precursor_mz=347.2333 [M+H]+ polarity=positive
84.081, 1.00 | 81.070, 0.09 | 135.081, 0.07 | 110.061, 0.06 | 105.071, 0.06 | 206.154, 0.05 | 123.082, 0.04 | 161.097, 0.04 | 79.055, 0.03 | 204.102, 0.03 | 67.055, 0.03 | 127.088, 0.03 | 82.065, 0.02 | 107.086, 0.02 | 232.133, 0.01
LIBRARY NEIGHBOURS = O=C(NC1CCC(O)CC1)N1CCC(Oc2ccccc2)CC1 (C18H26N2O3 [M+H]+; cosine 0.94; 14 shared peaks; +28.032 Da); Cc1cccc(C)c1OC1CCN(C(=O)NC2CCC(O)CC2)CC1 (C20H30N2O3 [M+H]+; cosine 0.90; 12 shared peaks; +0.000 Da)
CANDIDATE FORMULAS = C20H30N2O3 (+1.1 ppm), C20H30F4 (-6.8 ppm), C15H28F2N6O (-9.4 ppm); 18 CHNOPSFCl formulas within 10 ppm
FORMULA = C20H30N2O3
FRAGMENTS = 206.154 C13H20NO+, 161.097 C11H13O+, 135.081 C9H11O+, 123.082 C8H11O+, 110.061 C6H8NO+, 105.071 C8H9+, 84.081 C5H10N+, 81.070 C6H9+
SMILES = OC1CCC(NC(=O)N2CCC(Oc3cc(C)ccc3C)CC2)CC1
INSTRUMENT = Bruker timsTOF Pro 2
COLLISION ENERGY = 40 eV
CCS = 196.6
